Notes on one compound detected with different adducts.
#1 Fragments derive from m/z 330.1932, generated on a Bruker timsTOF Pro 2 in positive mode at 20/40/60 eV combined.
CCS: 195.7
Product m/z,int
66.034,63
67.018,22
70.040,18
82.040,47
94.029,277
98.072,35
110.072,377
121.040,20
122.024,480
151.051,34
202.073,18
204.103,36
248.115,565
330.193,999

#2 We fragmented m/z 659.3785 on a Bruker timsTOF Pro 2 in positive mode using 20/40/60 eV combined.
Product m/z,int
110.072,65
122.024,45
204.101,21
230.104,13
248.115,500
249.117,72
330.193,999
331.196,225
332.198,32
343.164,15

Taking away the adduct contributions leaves 329.1859 from 330.1932 as [M+H]+; 329.1856 from 659.3785 as [2M+H]+.
{"formula": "C17H23N5O2", "fragments": "from the [M+H]+ precursor, 248.115 C11H14N5O2+, 122.024 C6H4NO2+, 110.072 C5H8N3+, 94.029 C5H4NO+, 66.034 C4H4N+", "name": "2-(cyclohexyloxy)-N-[(4-ethyl-4H-1,2,4-triazol-3-yl)methyl]pyridine-4-carboxamide", "smiles": "O(c1cc(C(=O)NCc2nncn2CC)ccn1)C1CCCCC1"}
